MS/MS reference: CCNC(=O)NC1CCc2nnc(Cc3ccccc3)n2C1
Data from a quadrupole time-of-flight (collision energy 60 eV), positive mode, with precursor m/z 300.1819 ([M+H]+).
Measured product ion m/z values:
[77.039, 13] C6H5+ | [78.034, 13] C5H4N+ | [80.050, 21] C5H6N+ | [82.029, 29] C4H4NO+ | [82.040, 11] C3H4N3+ | [91.055, 100] C7H7+ | [95.049, 23] | [106.066, 10] | [108.056, 17] C5H6N3+ | [134.072, 70] C7H8N3+ | [173.096, 32] | [177.078, 71] C8H9N4O+
CCS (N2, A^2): 171.5
